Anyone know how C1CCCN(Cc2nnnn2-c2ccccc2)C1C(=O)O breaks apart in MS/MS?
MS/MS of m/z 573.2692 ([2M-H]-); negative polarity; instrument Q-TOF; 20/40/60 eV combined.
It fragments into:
strong (>30%): 286.1309 [C14H16N5O2-]
medium (5-30%): 92.0528 117.0451 117.0472 171.0928 199.1248
CCS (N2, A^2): 226.2
